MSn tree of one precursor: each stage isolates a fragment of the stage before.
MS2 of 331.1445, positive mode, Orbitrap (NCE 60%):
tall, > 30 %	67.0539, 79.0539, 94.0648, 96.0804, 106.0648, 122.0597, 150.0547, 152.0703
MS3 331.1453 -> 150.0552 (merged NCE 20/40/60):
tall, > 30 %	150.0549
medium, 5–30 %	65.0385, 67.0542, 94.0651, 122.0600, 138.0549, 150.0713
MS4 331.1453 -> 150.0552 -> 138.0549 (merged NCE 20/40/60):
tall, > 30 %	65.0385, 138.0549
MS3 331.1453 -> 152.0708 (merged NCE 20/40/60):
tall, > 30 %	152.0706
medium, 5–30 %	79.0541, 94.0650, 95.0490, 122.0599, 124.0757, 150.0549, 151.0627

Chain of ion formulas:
C18H20FN2O3+ -(C10H12FNO)-> C8H8NO2+ -(C)-> C7H8NO2+
C18H20FN2O3+ -(C10H10FNO)-> C8H10NO2+
Q: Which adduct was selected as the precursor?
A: [M+H]+
Q: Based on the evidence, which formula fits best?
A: C18H19FN2O3
Q: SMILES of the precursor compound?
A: O=C(c1coc(C2CCOCC2)n1)N1CCCc2ccc(F)cc21
